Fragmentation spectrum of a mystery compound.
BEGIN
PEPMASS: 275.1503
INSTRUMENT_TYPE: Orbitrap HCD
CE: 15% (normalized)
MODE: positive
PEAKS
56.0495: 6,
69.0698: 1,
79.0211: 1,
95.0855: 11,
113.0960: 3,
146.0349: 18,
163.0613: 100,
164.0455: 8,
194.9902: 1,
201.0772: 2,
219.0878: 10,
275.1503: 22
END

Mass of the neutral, [M+H]+ basis: 275.1503 - 1.0073 = 274.1430 Da
Taking C14H18N4O2 from the 8 candidates at 5 ppm (+0.2 ppm error, RDBE 8).
How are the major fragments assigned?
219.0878 C10H11N4O2+, loss of C4H8
163.0613 C7H7N4O+, loss of C7H12O
146.0349 C7H4N3O+, loss of C7H15NO
113.0960 C7H13O+, loss of C7H6N4O
95.0855 C7H11+, loss of C7H8N4O2
56.0495 C3H6N+, loss of C11H13N3O2
Bond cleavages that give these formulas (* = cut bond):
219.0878 *OCCC(*)NC(=O)c1cnn2cccnc12
163.0613 *NC(=O)c1cnn2cccnc12
146.0349 *C(=O)c1cnn2cccnc12
113.0960 *C1CCOC(C)(C)C1
Final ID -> CC1(C)CC(NC(=O)c2cnn3cccnc23)CCO1 | C14H18N4O2
